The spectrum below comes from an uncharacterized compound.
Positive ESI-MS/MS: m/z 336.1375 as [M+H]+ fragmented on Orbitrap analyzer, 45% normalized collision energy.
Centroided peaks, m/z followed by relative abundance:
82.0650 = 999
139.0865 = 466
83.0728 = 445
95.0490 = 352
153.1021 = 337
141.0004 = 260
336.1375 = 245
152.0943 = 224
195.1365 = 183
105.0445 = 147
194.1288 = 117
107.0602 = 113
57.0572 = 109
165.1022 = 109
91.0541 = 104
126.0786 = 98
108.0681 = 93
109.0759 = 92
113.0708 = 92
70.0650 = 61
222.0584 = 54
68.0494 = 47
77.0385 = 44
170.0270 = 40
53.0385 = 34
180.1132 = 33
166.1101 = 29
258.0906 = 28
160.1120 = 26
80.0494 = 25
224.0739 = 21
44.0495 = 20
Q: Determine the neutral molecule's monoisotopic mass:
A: 335.1304
Q: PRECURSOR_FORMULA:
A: C16H22N3O3S+
Q: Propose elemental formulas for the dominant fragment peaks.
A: 195.1365 C10H17N3O+; 153.1021 C8H13N2O+; 152.0943 C8H12N2O+; 141.0004 C6H5O2S+; 139.0865 C7H11N2O+; 105.0445 C6H5N2+; 83.0728 C5H9N+; 82.0650 C5H8N+
Q: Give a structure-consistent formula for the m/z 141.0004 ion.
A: C6H5O2S+
Q: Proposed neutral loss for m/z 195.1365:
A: C6H5O2S
Q: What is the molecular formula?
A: C16H21N3O3S
Q: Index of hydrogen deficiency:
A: 8
Q: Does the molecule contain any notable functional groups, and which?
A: sulfonamide; benzene ring; piperidine
Q: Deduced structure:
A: CC(C)c1nnc(C2CCN(S(=O)(=O)c3ccccc3)CC2)o1
